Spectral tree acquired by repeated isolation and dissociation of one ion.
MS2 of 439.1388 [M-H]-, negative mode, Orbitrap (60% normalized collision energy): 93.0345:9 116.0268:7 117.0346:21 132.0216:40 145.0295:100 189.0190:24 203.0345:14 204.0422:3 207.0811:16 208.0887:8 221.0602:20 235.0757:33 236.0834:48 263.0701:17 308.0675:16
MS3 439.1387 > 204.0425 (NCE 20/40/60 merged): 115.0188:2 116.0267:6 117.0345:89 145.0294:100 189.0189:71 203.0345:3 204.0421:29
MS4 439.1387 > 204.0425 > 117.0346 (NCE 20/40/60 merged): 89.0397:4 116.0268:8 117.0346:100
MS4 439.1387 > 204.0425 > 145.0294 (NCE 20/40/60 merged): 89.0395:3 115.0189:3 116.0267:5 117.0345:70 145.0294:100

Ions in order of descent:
C24H23O8- -(C13H15O4)-> C11H8O4- -(C3H3O3)-> C8H5O-
C24H23O8- -(C13H15O4)-> C11H8O4- -(C2H3O2)-> C9H5O2-
Question: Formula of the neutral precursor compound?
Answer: C24H24O8
Question: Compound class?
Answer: Fatty Acyls / Fatty acid esters
Question: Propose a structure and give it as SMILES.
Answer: COC(=O)C1(Cc2ccc(O)c(CC3OC3(C)C)c2)OC(=O)C(O)=C1c1ccc(O)cc1
Question: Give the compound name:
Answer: Butyrolactone III
Question: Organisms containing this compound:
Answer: Aspergillus terreus
